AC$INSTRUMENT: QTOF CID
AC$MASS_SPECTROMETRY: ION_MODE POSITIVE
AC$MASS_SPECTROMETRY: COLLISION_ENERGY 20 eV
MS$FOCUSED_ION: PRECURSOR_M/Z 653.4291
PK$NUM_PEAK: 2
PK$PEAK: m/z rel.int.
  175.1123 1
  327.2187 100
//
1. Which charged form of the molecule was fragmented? [2M+H]+
2. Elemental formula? C19H26N4O
3. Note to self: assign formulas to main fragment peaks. 327.2187 C19H27N4O+
4. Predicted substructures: amide; benzene ring
5. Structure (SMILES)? CCC(C)(C)c1ccccc1C(=O)NC(C)c1nnc2n1CCC2
6. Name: 2-(2-methylbutan-2-yl)-N-(1-{5H,6H,7H-pyrrolo[2,1-c][1,2,4]triazol-3-yl}ethyl)benzamide
